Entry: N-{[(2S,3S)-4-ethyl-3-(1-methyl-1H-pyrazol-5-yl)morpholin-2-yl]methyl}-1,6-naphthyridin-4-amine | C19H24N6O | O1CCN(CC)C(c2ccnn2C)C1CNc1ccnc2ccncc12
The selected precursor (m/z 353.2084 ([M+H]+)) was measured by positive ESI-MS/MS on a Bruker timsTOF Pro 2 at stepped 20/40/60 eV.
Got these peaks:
125.0713 77 C6H9N2O+
130.0529 33 C8H6N2+
131.0605 95 C8H7N2+
157.0635 51
158.0716 999 C9H8N3+
196.1453 31 C10H18N3O+
208.1449 20 C11H18N3O+
353.2089 623 C19H25N6O+
